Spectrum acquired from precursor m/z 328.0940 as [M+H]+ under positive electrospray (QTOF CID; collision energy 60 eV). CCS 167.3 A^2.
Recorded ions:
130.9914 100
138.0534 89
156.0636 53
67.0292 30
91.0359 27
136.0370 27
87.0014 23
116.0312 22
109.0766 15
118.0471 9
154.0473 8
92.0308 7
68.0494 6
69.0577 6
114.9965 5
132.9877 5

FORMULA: C11H16F3N3O3S
SMILES: CC(C)n1cnc(S(=O)(=O)N2CCC(O)(C(F)(F)F)C2)c1
